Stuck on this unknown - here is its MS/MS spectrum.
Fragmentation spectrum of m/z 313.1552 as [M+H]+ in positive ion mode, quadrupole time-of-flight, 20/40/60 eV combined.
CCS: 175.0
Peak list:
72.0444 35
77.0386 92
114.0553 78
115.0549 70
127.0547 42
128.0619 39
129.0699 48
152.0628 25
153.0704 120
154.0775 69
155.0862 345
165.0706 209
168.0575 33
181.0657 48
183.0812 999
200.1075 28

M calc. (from [M+H]+): 313.1552 - 1.0073 = 312.1479 Da
Exam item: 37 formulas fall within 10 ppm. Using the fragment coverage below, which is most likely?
C9H22FN6O3P +1.3 ppm, 90%
C18H20N2O3 +1.7 ppm, 100%
C8H18F2N8O3 +3.0 ppm, 90%
C12H21N6O2P +5.0 ppm, 95%
C11H17FN8O2 +6.6 ppm, 100%
Rather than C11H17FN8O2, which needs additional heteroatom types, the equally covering C18H20N2O3 is selected (+1.7 ppm, RDBE 10).
MS2 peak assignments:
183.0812 C13H11O+, loss of C5H10N2O2
165.0706 C13H9+, loss of C5H12N2O3
155.0862 C12H11+, loss of C6H10N2O3
154.0775 C12H10+, loss of C6H11N2O3
153.0704 C12H9+, loss of C6H12N2O3
114.0553 C5H8NO2+, loss of C13H13NO
77.0386 C6H5+, loss of C12H16N2O3; phenyl
Fragment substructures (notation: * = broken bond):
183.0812 *Cc1ccccc1Oc1ccccc1
114.0553 *C(=O)CCNC(C)=O
77.0386 *c1ccccc1
The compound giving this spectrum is 3-acetamido-N-[(2-phenoxyphenyl)methyl]propanamide, C18H20N2O3, SMILES CC(=O)NCCC(=O)NCc1ccccc1Oc1ccccc1.
